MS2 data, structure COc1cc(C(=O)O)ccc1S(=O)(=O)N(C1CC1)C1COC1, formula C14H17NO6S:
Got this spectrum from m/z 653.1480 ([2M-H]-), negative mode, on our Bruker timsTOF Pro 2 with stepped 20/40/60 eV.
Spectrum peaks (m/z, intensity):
moz 170.0044; intensity 13.0
moz 176.0389; intensity 5.8
moz 282.0807; intensity 45.9
moz 326.0710; intensity 100.0
